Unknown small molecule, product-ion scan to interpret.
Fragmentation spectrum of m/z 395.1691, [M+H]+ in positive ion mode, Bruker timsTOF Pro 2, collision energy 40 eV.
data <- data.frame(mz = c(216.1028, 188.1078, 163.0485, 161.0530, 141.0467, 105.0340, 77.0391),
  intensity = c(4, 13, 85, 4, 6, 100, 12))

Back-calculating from [M+H]+, 395.1691 - 1.0073 yields a neutral mass of 394.1618 Da.
Elemental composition C19H21F3N4O2 (+0.4 ppm, RDBE 10), picked from 121 formulas within 10 ppm.
Fragment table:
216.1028 C13H14NO2+, loss of C6H8F3N3
163.0485 C6H6F3N2+, loss of C13H16N2O2
105.0340 C7H5O+, loss of C12H17F3N4O; benzoyl
77.0391 C6H5+, loss of C13H17F3N4O2; phenyl
Identity: 1-benzoyl-N-{[1-methyl-3-(trifluoromethyl)-1H-pyrazol-4-yl]methyl}piperidine-3-carboxamide, C19H21F3N4O2, structure FC(F)(F)c1nn(C)cc1CNC(=O)C1CCCN(C(=O)c2ccccc2)C1.
